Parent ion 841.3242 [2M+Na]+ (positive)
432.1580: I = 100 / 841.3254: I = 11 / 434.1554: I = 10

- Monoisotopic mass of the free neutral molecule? 409.1671
- Formula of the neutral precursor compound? C19H27N3O5S
- Which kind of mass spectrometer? Bruker timsTOF Pro 2
- Energy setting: 20 eV
- Collision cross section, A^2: 282.5
